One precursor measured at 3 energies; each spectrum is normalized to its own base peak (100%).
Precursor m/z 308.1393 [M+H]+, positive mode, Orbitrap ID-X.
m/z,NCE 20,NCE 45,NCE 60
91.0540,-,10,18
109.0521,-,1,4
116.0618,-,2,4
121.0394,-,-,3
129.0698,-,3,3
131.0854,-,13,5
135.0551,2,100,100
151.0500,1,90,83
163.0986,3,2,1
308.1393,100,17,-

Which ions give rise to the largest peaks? 131.0854 C10H11+, 91.0540 C7H7+
What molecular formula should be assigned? C18H17N3O2
Structural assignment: Cn1ccc(-c2noc(C(c3ccccc3)C3CC3)n2)cc1=O
